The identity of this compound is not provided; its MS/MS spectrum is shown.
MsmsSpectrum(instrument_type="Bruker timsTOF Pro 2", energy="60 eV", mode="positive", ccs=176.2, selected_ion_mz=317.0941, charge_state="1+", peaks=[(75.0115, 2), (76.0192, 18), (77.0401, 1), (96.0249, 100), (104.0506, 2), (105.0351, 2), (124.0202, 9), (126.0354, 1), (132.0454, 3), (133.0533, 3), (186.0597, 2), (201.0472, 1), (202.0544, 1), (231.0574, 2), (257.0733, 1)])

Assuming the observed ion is [M+H]+, M is 317.0941 - 1.0073 = 316.0868 Da.
Only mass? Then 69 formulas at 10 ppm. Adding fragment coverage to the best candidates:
C13H14F2N2O5 -0.8 ppm, 100%
C16H13FN2O4 +2.8 ppm, 100%
C16H16N2O3S -4.2 ppm, 100%
Fragment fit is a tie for C16H13FN2O4 and C13H14F2N2O5. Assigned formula C16H13FN2O4 (+2.8 ppm, RDBE 11).
Major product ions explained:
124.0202 C6H3FNO+, loss of C10H11NO3
96.0249 C5H3FN+, loss of C11H11NO4
Explained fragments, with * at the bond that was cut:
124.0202 *C(=O)c1cncc(F)c1
96.0249 *c1cncc(F)c1
In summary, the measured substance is COC(=O)c1cccc2c1OCCN2C(=O)c1cncc(F)c1, of composition C16H13FN2O4.
